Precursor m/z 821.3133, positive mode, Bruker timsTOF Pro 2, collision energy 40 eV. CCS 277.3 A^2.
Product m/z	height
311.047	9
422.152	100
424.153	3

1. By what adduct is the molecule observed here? [2M+Na]+
2. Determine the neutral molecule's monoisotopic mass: 399.1617
3. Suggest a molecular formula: C21H25N3O3S
